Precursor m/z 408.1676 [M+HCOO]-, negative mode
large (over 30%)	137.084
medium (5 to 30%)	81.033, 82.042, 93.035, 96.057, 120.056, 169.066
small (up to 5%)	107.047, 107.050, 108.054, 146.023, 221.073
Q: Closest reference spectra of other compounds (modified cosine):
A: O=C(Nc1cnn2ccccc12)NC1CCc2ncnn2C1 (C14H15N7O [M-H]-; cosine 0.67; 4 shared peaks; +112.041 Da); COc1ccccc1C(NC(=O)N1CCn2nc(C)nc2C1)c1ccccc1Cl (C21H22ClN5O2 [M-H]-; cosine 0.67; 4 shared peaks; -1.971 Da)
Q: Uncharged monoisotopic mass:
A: 363.1695
Q: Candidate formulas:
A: C20H21N5O2 (-0.4 ppm), C13H27F2NO8 (-3.0 ppm), C15H27ClFN5S (+9.4 ppm), C17H31ClNO3P (-9.9 ppm); 52 CHNOPSFCl formulas within 10 ppm
Q: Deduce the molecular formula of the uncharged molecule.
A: C20H21N5O2
Q: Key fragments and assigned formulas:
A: 169.066 C12H9O-; 137.084 C6H9N4-; 120.056 C6H6N3-; 96.057 C4H6N3-; 93.035 C6H5O-; 82.042 C3H4N3-; 81.033 C5H5O-
Q: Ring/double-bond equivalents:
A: 13
Q: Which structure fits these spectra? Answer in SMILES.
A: O=C(NCc1ccc(Oc2ccccc2)cc1)NC1CCc2ncnn2C1
Q: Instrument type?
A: Bruker timsTOF Pro 2
Q: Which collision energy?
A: 60 eV
Q: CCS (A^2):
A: 207.7
